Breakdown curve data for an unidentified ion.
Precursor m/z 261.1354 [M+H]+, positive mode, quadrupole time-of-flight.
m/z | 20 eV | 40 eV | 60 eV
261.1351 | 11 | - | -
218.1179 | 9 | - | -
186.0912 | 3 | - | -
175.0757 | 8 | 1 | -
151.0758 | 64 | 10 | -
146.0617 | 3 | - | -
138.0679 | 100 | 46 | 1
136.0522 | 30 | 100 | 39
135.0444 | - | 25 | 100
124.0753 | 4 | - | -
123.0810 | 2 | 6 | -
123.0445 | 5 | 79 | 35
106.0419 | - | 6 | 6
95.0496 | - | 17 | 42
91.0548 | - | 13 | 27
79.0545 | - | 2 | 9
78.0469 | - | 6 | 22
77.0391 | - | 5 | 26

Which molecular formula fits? C13H16N4O2
What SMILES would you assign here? COc1cc(C)ccc1OCc1nnnn1C1CC1
